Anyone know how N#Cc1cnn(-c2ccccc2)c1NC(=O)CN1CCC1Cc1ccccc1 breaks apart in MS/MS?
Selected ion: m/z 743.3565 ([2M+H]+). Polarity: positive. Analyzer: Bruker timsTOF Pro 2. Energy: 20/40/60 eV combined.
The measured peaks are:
big peaks (30-100%): [197.083 254.104 372.183]
mid-size peaks (5-30%): [131.085 160.112 185.083 242.105]
